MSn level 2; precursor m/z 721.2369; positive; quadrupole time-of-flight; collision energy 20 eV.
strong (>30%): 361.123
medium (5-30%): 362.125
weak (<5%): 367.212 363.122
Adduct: [2M+H]+
Formula: C18H20N2O4S
